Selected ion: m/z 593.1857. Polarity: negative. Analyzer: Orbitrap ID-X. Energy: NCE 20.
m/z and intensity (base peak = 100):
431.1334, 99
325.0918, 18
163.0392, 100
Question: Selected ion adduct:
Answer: [M-H]-
Question: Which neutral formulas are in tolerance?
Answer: C21H31FN6O13 (-0.6 ppm), C39H25F3N2O (+1.8 ppm), C28H34O14 (-3.2 ppm), C21H42Cl2FN6O2PS2 (+3.4 ppm); 387 CHNOPSFCl formulas within 5 ppm
Question: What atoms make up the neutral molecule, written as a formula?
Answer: C28H34O14
Question: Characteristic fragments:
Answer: 163.0392 = coumarate
Question: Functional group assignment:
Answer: ester; alcohol; glycoside; benzene ring
Question: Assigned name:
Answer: Shancigusin I
Question: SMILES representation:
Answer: O=C(C=Cc1ccc(OC2OC(CO)C(O)C(O)C2O)cc1)OCc1ccc(OC2OC(CO)C(O)C(O)C2O)cc1
